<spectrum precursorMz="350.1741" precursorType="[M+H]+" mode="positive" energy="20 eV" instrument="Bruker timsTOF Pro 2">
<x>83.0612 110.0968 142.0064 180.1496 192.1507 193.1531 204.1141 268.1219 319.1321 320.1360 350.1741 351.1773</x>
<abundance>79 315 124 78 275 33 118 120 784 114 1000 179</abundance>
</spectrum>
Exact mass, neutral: 349.1669. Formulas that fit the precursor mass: C17H24ClN5O (-0.3 ppm), C16H28ClNO5 (+3.5 ppm), C23H21F2N (+7.5 ppm), C12H24FN7O2S (-8.0 ppm); 49 CHNOPSFCl formulas within 10 ppm. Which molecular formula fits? C17H24ClN5O. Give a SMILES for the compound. CN1CCCC(CNC(=O)c2cc(Cl)cn2C)C1c1cncn1C.
